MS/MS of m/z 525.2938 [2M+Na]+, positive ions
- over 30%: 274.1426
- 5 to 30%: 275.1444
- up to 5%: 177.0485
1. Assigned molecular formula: C14H21NO3
2. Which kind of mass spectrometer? Bruker timsTOF Pro 2
3. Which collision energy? 60 eV
4. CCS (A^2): 222.2
